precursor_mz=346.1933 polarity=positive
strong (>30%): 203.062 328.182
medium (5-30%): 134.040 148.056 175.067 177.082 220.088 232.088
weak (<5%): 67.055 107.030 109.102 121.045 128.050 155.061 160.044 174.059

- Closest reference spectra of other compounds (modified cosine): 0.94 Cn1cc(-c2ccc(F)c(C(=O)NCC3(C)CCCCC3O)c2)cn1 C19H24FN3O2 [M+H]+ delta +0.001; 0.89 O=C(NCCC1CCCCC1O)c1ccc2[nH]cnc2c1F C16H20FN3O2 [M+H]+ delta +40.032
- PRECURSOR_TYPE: [M+H]+
- Neutral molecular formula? C19H24FN3O2
- Molecule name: rac-2-fluoro-N-{2-[(1R,2R)-2-hydroxycyclohexyl]ethyl}-5-(1-methyl-1H-pyrazol-4-yl)benzamide
- Structure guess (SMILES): Cn1cc(-c2ccc(F)c(C(=O)NCCC3CCCCC3O)c2)cn1
- MS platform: Bruker timsTOF Pro 2
- Energy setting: stepped 20/40/60 eV
- CCS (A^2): 188.4
